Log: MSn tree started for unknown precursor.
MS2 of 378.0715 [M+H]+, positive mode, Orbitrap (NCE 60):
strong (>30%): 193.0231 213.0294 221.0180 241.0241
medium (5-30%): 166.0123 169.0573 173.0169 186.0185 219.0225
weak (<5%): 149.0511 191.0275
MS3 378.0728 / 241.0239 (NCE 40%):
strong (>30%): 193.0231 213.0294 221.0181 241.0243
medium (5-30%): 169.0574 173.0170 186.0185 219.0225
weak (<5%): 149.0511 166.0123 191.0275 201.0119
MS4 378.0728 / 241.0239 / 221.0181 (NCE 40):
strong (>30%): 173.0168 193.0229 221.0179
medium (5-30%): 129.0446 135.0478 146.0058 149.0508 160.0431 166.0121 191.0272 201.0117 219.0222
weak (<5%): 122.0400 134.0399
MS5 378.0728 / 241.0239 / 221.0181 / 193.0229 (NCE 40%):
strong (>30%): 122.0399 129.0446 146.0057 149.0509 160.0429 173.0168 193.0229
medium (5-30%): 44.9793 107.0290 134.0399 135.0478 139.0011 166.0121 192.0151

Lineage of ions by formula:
C17H14F2N3O3S+, minus C7H7NO2 gives C10H7F2N2OS+, minus FH gives C10H6FN2OS+, minus CO gives C9H6FN2S+
1. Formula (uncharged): C17H13F2N3O3S
2. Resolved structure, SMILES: c12c(C)cc(C(F)F)nc1sc(C(=O)Nc1ccc3c(c1)OCO3)c2N
